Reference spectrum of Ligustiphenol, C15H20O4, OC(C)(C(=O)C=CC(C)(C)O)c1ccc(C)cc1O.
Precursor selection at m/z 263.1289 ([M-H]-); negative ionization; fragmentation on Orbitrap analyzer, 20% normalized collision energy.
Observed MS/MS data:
59.013	100
107.050	8
135.045	17
145.066	8
149.061	11
151.040	21
151.076	7
175.076	8
203.107	19
219.102	4
221.117	15
263.127	84
